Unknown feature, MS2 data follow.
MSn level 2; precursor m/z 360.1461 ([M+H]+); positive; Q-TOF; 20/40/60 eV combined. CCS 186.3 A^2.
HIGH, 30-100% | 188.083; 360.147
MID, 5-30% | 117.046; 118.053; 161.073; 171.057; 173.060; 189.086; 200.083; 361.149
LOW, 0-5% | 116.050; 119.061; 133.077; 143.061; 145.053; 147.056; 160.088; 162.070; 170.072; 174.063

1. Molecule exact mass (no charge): 359.1382
2. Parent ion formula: C20H18N5O2+
3. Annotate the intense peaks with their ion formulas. 200.083 C11H10N3O+, 188.083 C10H10N3O+, 171.057 C10H7N2O+, 118.053 C7H6N2+, 117.046 C7H5N2+
4. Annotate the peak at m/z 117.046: C7H5N2+
5. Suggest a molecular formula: C20H17N5O2
6. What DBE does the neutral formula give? 15
7. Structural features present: amide, lactam, nitrile, benzene ring, pyridine, imidazole
8. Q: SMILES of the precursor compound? N#Cc1ccc(CN2CCC(NC(=O)c3ccc4nccn4c3)C2=O)cc1
